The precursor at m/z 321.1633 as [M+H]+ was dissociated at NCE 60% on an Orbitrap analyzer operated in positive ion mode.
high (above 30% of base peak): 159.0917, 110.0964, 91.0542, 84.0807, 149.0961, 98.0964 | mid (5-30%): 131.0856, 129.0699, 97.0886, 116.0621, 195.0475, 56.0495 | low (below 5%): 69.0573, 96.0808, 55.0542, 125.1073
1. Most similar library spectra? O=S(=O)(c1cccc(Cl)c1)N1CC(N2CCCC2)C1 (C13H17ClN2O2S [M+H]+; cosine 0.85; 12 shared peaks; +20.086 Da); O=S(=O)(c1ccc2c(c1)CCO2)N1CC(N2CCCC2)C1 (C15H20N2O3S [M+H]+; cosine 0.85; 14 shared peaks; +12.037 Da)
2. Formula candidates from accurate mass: C17H24N2O2S (+0.5 ppm), C17H21F5 (-1.0 ppm), C12H24F4N2OS (+4.6 ppm); 15 CHNOPSFCl formulas within 5 ppm
3. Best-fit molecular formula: C17H24N2O2S
4. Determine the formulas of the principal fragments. 110.0964 C7H12N+, 91.0542 C7H7+, 84.0807 C5H10N+
5. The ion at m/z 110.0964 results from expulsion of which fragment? C10H13NO2S
6. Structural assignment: O=S(=O)(c1ccc2c(c1)CCCC2)N1CC(N2CCCC2)C1
